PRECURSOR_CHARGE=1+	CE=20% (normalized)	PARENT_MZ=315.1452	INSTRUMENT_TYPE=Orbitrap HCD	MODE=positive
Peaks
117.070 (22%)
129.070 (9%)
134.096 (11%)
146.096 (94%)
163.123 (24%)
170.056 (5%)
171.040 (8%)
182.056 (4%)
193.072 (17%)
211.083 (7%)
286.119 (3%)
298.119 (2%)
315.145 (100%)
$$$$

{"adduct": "[M+H]+", "neutral_mass": "314.1379", "candidate_formulas": "C16H18N4O3 (+0.1 ppm), C9H18N10OS (-2.1 ppm), C11H21F3N4OS (-2.8 ppm), C10H24Cl2N6O (-3.0 ppm), C11H27ClN4S2 (+4.3 ppm); 19 CHNOPSFCl formulas within 5 ppm", "formula": "C16H18N4O3", "precursor_ion": "C16H19N4O3+", "fragments": "193.072 C8H9N4O2+; 163.123 C10H15N2+; 146.096 C10H12N+; 134.096 C9H12N+; 117.070 C9H9+", "smiles": "Cn1c(=O)[nH]cc(C(=O)N2CC(N)C(c3ccccc3)C2)c1=O"}
